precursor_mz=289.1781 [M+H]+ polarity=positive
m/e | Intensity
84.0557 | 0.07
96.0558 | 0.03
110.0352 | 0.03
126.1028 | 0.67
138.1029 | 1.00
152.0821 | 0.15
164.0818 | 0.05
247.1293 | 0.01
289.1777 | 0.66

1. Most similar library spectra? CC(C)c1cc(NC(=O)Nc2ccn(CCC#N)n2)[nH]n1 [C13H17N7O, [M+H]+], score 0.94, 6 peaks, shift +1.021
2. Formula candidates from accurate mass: C13H24F4O2 (-1.5 ppm), C14H20N6O (+3.3 ppm), C8H22F2N6O3 (-4.6 ppm), C15H25FO4 (-9.9 ppm); 15 CHNOPSFCl formulas within 10 ppm
3. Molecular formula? C14H20N6O
4. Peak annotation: 152.0821 C7H10N3O+, 138.1029 C7H12N3+, 126.1028 C6H12N3+
5. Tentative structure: CC1CC1c1cc(NC(=O)Nc2ccn(C(C)C)n2)[nH]n1
6. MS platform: Bruker timsTOF Pro 2
7. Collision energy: 20 eV
8. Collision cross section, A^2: 174.7
